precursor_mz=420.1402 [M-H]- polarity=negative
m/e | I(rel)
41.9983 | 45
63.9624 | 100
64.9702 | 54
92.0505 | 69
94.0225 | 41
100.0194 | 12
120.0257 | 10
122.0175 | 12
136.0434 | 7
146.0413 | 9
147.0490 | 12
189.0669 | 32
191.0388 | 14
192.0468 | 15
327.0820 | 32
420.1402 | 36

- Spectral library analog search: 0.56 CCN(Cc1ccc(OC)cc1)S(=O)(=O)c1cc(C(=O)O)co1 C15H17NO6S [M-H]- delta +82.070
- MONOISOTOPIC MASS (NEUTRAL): 421.1472
- Formula: C20H24FN3O4S
- Which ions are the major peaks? 92.0505 C6H6N-; 64.9702 HO2S-; 63.9624 O2S-
- Substructures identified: amide, sulfonamide, benzene ring, aryl fluoride
- Output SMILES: CCN(CC)S(=O)(=O)c1cc(C(=O)NC(C)C(=O)Nc2ccccc2)ccc1F
- Instrument: Orbitrap ID-X, MSn scans merged into one pseudo-MS2
- Which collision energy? merged NCE 20/40/45/60
